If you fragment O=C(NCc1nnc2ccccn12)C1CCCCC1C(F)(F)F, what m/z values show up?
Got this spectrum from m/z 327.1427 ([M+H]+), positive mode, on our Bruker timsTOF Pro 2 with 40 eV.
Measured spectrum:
# M/Z | INTENSITY | label
78.034 | 8.8 | C5H4N+
93.045 | 8.1 | 
94.053 | 5.2 | 
95.061 | 17.6 | 
105.045 | 4.7 | 
111.062 | 15.8 | 
120.057 | 100.0 | 
131.068 | 42.9 | C7H9F2+
132.057 | 88.0 | 
149.083 | 56.6 | 
151.074 | 17.3 | C7H10F3+
327.143 | 70.7 | C15H18F3N4O+
CCS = 168.1
